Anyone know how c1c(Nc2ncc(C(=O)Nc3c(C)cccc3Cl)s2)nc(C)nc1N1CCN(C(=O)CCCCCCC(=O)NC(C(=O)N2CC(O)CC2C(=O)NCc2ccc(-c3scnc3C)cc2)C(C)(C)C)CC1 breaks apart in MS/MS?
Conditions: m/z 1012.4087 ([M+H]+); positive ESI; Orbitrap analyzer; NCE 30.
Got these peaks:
{86.0597: 11; 188.0530: 100; 205.0793: 11; 318.1281: 65; 582.2056: 12; 695.2952: 8}
